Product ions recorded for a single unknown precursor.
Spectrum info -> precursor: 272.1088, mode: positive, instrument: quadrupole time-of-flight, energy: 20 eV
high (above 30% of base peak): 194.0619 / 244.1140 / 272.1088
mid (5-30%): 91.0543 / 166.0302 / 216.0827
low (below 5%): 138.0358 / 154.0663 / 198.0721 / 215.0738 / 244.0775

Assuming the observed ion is [M+H-CH3OH]+, M is 272.1088 + 31.0189 = 303.1277 Da.
Accurate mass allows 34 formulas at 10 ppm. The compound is C17H18FNO3 (+2.2 ppm, 9 rings plus double bonds).
Annotated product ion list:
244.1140 C15H15FNO+, loss of carbon monoxide (CO)
216.0827 C13H11FNO+, loss of C3H4O
194.0619 C10H9FNO2+, loss of benzene (C6H6)
166.0302 C8H5FNO2+, loss of C8H10
91.0543 C7H7+, loss of C9H8FNO2; benzyl/tropylium
Candidate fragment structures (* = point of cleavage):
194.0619 *C(*)C(=O)Nc1cc(F)ccc1OCC
166.0302 *COc1ccc(F)cc1NC(*)=O
91.0543 *C(*)c1ccccc1
Structure: c1ccccc1C(OC)C(=O)Nc1cc(F)ccc1OCC (C17H18FNO3).
